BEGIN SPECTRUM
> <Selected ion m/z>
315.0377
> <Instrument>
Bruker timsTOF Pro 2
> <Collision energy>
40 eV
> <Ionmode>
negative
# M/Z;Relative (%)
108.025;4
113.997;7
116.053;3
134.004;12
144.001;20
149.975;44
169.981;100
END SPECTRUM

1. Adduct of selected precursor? [M-H]-
2. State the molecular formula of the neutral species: C13H14ClFN2O2S
3. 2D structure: O=C(Nc1ccc(F)cc1Cl)C(=O)N(C)C1CCSC1
4. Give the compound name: N'-(2-chloro-4-fluorophenyl)-N-methyl-N-(thiolan-3-yl)ethanediamide
